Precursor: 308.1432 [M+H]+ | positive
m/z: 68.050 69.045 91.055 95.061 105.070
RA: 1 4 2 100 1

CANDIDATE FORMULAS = C15H21N3O2S (+1.5 ppm), C12H20ClF2N5 (-5.2 ppm), C10H21F4N3OS (+5.8 ppm), C8H18FN9OS (+6.6 ppm); 31 CHNOPSFCl formulas within 10 ppm
FORMULA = C15H21N3O2S
FRAGMENTS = 95.061 C5H7N2+; 69.045 C3H5N2+
SMILES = c1(C(C)(C)C)ccc(S(=O)(=O)NC(C)c2ncc[nH]2)cc1
INSTRUMENT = Bruker timsTOF Pro 2
COLLISION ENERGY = 60 eV
CCS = 179.8
